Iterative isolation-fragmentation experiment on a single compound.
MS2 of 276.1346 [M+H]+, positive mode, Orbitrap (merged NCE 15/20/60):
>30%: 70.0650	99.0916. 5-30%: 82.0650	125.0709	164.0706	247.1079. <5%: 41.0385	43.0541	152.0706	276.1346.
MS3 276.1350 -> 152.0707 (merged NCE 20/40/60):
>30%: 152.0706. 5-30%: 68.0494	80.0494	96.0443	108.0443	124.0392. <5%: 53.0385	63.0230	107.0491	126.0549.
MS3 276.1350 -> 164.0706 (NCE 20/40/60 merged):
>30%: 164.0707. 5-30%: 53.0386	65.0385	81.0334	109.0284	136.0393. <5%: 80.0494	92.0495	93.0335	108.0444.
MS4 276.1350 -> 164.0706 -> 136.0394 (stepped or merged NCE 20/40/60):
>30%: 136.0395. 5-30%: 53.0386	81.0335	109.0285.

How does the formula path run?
C14H18N3O3+ -(C6H8N2O)-> C8H10NO2+
C14H18N3O3+ -(C5H8N2O)-> C9H10NO2+ -(C2H4)-> C7H6NO2+
formula: C14H17N3O3
smiles: O=C(Nc1cccc2c1OCCO2)NC1C2CNCC21
